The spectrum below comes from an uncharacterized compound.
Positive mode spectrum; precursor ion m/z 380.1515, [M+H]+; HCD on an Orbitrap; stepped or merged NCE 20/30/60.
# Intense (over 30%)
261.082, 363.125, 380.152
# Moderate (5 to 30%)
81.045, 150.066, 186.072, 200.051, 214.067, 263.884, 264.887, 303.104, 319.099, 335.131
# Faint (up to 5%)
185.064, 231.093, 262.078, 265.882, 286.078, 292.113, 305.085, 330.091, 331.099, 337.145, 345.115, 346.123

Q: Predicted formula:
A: C20H18FN5O2
Q: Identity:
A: NVP-HSP990
Q: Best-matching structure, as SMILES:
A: COc1cccc(-c2cc(F)ccc2C2Cc3nc(N)nc(C)c3C(=O)N2)n1
